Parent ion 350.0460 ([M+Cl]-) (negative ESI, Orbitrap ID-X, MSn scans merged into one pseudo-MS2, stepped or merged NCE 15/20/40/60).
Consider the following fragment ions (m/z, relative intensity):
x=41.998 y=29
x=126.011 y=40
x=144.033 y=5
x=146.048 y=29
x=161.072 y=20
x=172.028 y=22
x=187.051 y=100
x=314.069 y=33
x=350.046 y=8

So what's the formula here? C16H14ClN3O2. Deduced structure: CN1C(=O)Cc2cc(NC(=O)Nc3cccc(Cl)c3)ccc21.
